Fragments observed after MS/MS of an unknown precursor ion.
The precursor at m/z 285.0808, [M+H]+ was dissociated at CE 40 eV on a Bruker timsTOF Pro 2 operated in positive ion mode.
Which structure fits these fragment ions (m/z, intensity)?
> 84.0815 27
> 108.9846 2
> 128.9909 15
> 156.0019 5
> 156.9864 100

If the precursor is [M+H]+, then M = 285.0808 - 1.0073 = 284.0735 Da.
10 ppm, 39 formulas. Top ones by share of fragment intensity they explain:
C9H15F2N2O4P -0.8 ppm, 100%
C10H15ClF2N2O3 -1.4 ppm, 100%
C13H14ClFN2O2 +2.6 ppm, 100%
C11H13FN4O2S -2.8 ppm, 100%
Peak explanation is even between C13H14ClFN2O2 and C9H15F2N2O4P. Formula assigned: C13H14ClFN2O2 (+2.6 ppm, RDBE 7).
Given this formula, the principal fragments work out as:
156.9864 C7H3ClFO+, loss of C6H12N2O
156.0019 C7H4ClFN+, loss of C6H11NO2
128.9909 C6H3ClF+, loss of C7H12N2O2
84.0815 C5H10N+, loss of C8H5ClFNO2
Fragments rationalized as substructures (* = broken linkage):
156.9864 *C(=O)c1ccc(Cl)cc1F
128.9909 *c1ccc(Cl)cc1F
Pretty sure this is O=C(NC1CCCCNC1=O)c1ccc(Cl)cc1F - formula checks out as C13H14ClFN2O2.
